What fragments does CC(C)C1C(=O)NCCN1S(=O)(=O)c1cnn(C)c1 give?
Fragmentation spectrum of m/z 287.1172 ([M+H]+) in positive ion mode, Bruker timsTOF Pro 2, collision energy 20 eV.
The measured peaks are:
114.116 6
145.007 5
177.070 9
188.050 7
259.123 100
287.118 2
